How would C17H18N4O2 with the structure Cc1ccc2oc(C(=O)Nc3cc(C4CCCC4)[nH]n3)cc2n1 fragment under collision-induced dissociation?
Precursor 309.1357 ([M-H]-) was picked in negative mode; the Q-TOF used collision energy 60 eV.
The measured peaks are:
121.028 -> I=13
132.045 -> I=22 C8H6NO-
134.035 -> I=12 C6H4N3O-
147.044 -> I=28
174.067 -> I=10
176.083 -> I=100 C9H10N3O-
